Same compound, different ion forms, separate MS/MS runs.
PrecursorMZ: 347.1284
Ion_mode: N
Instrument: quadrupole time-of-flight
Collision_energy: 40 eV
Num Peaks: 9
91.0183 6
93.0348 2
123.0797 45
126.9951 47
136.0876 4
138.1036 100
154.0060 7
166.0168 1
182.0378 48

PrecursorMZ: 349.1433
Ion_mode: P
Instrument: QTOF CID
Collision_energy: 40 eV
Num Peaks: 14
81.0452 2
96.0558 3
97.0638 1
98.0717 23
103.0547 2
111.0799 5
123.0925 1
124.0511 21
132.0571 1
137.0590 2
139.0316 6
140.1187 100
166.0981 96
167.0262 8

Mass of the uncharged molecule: 348.1357 from 347.1284 as [M-H]-, 348.1360 from 349.1433 as [M+H]+.
What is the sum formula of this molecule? C17H21ClN4O2. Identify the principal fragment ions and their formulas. from the [M-H]- precursor, 182.0378 C9H9ClNO-, 154.0060 C7H5ClNO-, 138.1036 C7H12N3-, 126.9951 C6H4ClO-, 91.0183 C6H3O-. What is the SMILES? c12cccc(Cl)c1OCCC2NC(=O)Nc1cc(CCC)nn1C.
